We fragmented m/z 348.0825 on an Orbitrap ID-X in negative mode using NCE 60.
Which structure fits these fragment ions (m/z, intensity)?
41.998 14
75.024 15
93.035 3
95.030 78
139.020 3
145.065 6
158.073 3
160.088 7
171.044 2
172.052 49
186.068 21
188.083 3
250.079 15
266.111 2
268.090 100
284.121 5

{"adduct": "[M-H]-", "formula": "C16H16FN3O3S", "diagnostic_ions": "41.998 = cyanate", "smiles": "Cc1cc2c(cc1NC(=O)c1cccc(F)c1)N(C)S(=O)(=O)N2C"}
